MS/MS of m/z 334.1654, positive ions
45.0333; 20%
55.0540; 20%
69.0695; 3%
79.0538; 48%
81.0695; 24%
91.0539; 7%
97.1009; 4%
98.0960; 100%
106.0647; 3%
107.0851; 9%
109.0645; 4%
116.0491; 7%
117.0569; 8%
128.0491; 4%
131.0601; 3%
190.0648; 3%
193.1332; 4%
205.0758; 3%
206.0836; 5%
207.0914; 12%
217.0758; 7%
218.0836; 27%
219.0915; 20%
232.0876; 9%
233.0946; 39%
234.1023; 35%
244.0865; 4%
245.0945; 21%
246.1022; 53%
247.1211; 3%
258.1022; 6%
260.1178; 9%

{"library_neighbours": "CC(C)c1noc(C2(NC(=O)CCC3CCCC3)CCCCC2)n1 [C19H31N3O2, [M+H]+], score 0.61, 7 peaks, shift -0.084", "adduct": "[M+H]+", "candidate_formulas": "C13H26F3NO3S (-1.3 ppm), C15H24FNO6 (-1.9 ppm), C19H19N5O (-2.5 ppm), C11H26ClF2N5S (+4.7 ppm); 18 CHNOPSFCl formulas within 5 ppm", "formula": "C19H19N5O", "fragments": "79.0538 C6H7+, 55.0540 C4H7+, 45.0333 C2H5O+", "instrument": "Orbitrap ID-X", "collision_energy": "NCE 60%"}
